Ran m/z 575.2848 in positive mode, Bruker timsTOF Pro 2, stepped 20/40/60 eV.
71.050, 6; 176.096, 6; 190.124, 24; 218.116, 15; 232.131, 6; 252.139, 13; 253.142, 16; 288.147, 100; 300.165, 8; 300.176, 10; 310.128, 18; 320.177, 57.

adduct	[2M+H]+
neutral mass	287.1382
formula	C14H17N5O2
precursor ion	C28H35N10O4+
fragments	288.147 C14H18N5O2+; 190.124 C12H16NO+; 71.050 C4H7O+
smiles	O=C(Nc1cccc(Cc2nn[nH]n2)c1)C1CCCCO1
name	N-{3-[(2H-1,2,3,4-tetrazol-5-yl)methyl]phenyl}oxane-2-carboxamide
